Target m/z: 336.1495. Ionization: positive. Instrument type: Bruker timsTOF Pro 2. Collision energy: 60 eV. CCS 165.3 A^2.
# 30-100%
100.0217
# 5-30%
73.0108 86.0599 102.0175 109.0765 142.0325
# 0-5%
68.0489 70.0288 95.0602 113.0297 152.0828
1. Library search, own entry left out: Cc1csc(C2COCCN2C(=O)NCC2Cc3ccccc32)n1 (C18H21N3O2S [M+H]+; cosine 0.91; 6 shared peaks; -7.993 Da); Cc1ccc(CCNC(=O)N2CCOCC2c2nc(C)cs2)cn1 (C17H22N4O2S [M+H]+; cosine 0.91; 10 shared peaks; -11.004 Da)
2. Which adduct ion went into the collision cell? [M+H]+
3. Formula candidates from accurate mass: C15H21N5O2S (+1.9 ppm), C10H22ClN9S (+4.4 ppm), C14H25NO6S (+5.9 ppm); 48 CHNOPSFCl formulas within 10 ppm
4. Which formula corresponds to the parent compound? C15H21N5O2S
5. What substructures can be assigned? urea, morpholine, pyrazole, thiazole
6. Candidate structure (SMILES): Cc1csc(C2COCCN2C(=O)NCCc2ccnn2C)n1
7. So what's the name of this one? 3-(4-methyl-1,3-thiazol-2-yl)-N-[2-(1-methyl-1H-pyrazol-5-yl)ethyl]morpholine-4-carboxamide
